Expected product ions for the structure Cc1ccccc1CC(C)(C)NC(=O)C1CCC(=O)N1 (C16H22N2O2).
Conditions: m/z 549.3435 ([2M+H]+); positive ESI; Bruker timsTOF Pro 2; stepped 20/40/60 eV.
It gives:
<pre>
84.0450 <57> <C4H6NO+>
105.0705 <16> <C8H9+>
129.0671 <87> <C5H9N2O2+>
147.1186 <12> <C11H15+>
275.1757 <100> <C16H23N2O2+>
</pre>
Collision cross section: 228.2
